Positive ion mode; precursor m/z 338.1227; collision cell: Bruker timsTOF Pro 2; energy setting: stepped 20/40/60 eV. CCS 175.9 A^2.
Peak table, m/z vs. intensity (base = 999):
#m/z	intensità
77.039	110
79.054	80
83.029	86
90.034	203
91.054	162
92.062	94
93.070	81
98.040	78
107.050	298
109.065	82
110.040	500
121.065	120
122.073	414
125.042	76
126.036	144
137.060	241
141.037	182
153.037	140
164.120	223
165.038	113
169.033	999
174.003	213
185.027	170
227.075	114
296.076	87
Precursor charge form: [M+H]+. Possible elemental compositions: C8H22F2N5O3PS (+1.5 ppm), C17H20FNO3S (+1.9 ppm), C17H23NO2S2 (-4.7 ppm), C12H15N7O5 (+5.8 ppm), C12H24ClF3NO2P (-9.2 ppm); 61 CHNOPSFCl formulas within 10 ppm. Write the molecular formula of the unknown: C17H20FNO3S. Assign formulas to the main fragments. 174.003 C6H5FNO2S+, 122.073 C8H10O+, 110.040 C6H5FN+. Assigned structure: c1ccc(F)c(NS(=O)(=O)c2cc(C)c(C)cc2OCCC)c1.
